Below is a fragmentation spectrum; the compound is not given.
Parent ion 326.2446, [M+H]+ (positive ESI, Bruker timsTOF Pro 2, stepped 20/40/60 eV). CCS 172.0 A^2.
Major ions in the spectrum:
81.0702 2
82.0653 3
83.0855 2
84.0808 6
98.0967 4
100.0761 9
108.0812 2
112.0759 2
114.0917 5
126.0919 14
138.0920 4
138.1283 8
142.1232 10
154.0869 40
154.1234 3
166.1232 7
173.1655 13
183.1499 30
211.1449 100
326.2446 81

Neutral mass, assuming [M+H]+: 326.2446 - 1.0073 = 325.2373 Da.
13 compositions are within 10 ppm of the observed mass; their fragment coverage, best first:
C17H31N3O3 +2.4 ppm, 99%
C10H28FN9O2 +7.1 ppm, 55%
C22H31NO -10.0 ppm, 31%
C10H31N9OS +0.3 ppm, 18%
Best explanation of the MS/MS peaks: C17H31N3O3 (+2.4 ppm, RDBE 4).
Annotated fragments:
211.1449 C11H19N2O2+, loss of C6H13NO
183.1499 C10H19N2O+, loss of C7H13NO2
173.1655 C9H21N2O+, loss of C8H11NO2
166.1232 C10H16NO+, loss of C7H16N2O2
154.0869 C8H12NO2+, loss of C9H20N2O
142.1232 C8H16NO+, loss of C9H16N2O2
138.1283 C9H16N+, loss of C8H16N2O3
126.0919 C7H12NO+, loss of C10H20N2O2
100.0761 C5H10NO+, loss of C12H22N2O2; methylene-morpholinium
Give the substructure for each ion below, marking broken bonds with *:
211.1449 *CCN(C)C(=O)CC1CCCCNC1=O
173.1655 *N(C)CCN1CCOC(C)(C)C1
154.0869 *C(=O)CC1CCCCNC1=O
142.1232 *CCN1CCOC(C)(C)C1
Answer: C17H31N3O3, CN(CCN1CCOC(C)(C)C1)C(=O)CC1CCCCNC1=O
